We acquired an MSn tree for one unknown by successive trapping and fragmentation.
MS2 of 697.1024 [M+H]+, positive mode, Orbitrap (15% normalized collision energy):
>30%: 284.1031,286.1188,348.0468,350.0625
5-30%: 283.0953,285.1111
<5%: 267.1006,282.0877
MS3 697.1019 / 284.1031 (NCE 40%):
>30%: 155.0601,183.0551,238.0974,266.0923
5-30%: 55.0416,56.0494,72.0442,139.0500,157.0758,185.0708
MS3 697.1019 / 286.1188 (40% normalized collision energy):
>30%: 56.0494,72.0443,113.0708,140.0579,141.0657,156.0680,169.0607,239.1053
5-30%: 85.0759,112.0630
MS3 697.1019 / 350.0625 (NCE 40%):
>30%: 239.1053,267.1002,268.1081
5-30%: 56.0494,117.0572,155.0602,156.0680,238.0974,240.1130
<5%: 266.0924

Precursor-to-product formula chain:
C30H29N6O6S4+, minus C15H13N3O3S2 gives C15H16N3O3S2+
Question: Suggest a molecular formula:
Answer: C30H28N6O6S4
Question: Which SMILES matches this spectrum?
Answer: CN1C(=O)C23CC4(C56CC78SSC(CO)(C(=O)N7C5Nc5ccccc56)N(C)C8=O)c5ccccc5NC4N2C(=O)C1(CO)SS3
Question: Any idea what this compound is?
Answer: Chaetocin
